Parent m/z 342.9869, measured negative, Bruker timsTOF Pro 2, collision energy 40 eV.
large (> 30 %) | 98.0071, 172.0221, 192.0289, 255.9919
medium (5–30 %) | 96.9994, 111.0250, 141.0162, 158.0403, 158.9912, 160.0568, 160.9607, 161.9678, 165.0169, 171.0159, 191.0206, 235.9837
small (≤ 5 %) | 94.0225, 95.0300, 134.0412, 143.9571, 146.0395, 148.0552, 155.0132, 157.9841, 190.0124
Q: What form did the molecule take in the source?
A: [M-H]-
Q: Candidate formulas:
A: C12H9FN2O5S2 (+1.4 ppm), C11H6ClFN4O6 (-5.3 ppm), C7H15F2O7PS2 (-6.7 ppm); 132 CHNOPSFCl formulas within 10 ppm
Q: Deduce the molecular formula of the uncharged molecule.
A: C12H9FN2O5S2
Q: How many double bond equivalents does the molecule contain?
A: 9
Q: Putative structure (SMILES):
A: NC(=O)c1sccc1NS(=O)(=O)c1ccc(C(=O)O)c(F)c1
